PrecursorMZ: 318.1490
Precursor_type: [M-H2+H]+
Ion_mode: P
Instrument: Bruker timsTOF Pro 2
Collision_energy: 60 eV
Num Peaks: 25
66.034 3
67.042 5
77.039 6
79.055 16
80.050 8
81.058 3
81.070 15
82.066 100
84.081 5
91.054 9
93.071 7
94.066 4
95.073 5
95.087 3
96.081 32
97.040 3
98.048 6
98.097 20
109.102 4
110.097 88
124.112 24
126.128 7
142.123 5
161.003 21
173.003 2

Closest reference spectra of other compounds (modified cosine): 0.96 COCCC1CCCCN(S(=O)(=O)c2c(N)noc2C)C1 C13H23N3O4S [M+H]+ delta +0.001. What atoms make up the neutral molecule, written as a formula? C18H22FNO3. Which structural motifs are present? carboxylic acid; amide; benzene ring; piperidine; aryl fluoride. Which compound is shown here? 3-{1-[4-(4-fluorophenyl)but-3-enoyl]piperidin-3-yl}propanoic acid. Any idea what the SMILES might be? O=C(O)CCC1CCCN(C(=O)CC=Cc2ccc(F)cc2)C1.
